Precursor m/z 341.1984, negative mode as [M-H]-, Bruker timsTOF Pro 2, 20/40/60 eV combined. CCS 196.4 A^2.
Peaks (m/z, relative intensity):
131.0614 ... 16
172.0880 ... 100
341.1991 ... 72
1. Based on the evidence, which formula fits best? C19H26N4O2
2. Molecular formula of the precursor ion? C19H25N4O2-
3. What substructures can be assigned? urea, benzene ring, pyrazole
4. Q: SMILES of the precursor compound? Cc1nn(-c2ccccc2)cc1NC(=O)NC1CC(C)(C)OC1(C)C
